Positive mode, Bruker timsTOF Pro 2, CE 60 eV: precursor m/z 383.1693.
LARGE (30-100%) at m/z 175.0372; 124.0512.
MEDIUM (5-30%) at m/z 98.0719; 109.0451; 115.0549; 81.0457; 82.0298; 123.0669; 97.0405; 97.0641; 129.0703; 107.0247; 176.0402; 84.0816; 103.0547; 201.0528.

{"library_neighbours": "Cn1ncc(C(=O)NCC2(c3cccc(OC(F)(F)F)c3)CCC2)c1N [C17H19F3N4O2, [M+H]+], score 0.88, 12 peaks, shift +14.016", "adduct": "[M+H]+", "neutral_mass": "382.1617", "candidate_formulas": "C18H21F3N4O2 (+0.9 ppm), C11H24FN8O4P (-5.7 ppm), C12H26ClF3N4O4 (+6.7 ppm), C14H26N2O10 (+8.6 ppm); 92 CHNOPSFCl formulas within 10 ppm", "formula": "C18H21F3N4O2", "fragments": "201.0528 C10H8F3O+, 175.0372 C8H6F3O+, 129.0703 C10H9+, 123.0669 C5H7N4+, 103.0547 C8H7+, 98.0719 C4H8N3+, 97.0641 C6H9O+, 84.0816 C5H10N+", "groups": "amide; benzene ring; pyrrolidine; pyrazole; trifluoromethyl", "smiles": "Cn1ncc(C(=O)N2CCCC2(C)Cc2ccc(OC(F)(F)F)cc2)c1N"}
